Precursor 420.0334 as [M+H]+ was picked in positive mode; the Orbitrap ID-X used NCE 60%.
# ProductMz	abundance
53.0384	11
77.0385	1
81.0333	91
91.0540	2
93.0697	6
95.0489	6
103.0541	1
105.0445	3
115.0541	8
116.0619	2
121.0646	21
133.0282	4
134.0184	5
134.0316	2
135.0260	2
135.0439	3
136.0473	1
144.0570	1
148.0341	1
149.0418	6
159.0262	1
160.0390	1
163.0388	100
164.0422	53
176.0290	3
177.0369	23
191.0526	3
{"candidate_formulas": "C16H18ClNO6S2 (-0.7 ppm), C14H15Cl2F4N3OS (+2.9 ppm), C14H10Cl2F3N7O (-3.5 ppm); 134 CHNOPSFCl formulas within 5 ppm", "formula": "C16H18ClNO6S2", "fragments": "81.0333 C5H5O+; 53.0384 C4H5+", "groups": "sulfone, methoxy, sulfonamide, benzene ring, pyrrolidine, furan, aryl chloride", "smiles": "O=S(=O)(Cc1ccco1)C1CCN(S(=O)(=O)c2ccc(OC)c(Cl)c2)C1", "name": "1-((3-chloro-4-methoxyphenyl)sulfonyl)-3-((furan-2-ylmethyl)sulfonyl)pyrrolidine"}
